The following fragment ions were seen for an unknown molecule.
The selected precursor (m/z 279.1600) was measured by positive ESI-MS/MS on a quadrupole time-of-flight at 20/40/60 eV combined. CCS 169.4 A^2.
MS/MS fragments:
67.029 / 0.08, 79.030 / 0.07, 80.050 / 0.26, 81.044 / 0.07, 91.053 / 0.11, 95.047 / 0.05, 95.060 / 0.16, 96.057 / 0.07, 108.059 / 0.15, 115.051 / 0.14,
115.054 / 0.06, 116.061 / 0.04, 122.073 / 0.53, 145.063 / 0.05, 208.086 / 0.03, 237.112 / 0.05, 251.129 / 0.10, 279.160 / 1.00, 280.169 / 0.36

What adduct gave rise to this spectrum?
[M+H-H2O]+
Give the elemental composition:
C17H20N4O
Structure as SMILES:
O=C(Cc1ccc2c(c1)CCC2)NCCNc1ncccn1
